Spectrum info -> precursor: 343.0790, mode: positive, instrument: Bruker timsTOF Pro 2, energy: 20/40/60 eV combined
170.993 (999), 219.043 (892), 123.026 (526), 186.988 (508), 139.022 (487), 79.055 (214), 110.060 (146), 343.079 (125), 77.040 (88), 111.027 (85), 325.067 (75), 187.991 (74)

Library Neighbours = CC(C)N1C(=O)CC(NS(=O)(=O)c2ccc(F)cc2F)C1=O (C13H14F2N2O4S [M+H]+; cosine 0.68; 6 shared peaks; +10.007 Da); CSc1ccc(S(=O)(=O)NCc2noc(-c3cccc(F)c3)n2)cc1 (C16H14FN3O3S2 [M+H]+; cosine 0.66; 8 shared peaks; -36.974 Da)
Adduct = [M+H]+
Formula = C14H18N2O4S2
Smiles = CSc1ccc(S(=O)(=O)N2CC3(CC(O)CNC3=O)C2)cc1
